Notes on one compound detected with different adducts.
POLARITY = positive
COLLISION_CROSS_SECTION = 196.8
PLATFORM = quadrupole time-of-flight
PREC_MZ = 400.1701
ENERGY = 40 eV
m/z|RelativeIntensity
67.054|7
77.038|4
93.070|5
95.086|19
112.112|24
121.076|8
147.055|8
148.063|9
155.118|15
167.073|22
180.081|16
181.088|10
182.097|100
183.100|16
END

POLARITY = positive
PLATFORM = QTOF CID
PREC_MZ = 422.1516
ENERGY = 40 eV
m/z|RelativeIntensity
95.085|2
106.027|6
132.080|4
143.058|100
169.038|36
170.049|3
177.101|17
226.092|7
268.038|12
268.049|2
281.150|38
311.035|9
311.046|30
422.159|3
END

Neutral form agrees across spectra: 399.1628 from 400.1701 as [M+H]+; 399.1624 from 422.1516 as [M+Na]+.
Question: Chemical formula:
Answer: C21H25N3O3S
Question: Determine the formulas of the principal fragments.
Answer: from the [M+Na]+ precursor, 311.046 C14H12N2NaO3S+, 177.101 C8H14N2NaO+, 169.038 C8H6N2NaO+, 143.058 C7H8N2Na+, 106.027 C4H5NNaO+
Question: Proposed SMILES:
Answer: O=C(NCc1ccccc1NS(=O)(=O)c1ccccc1)N1CC(CC2CC2)C1
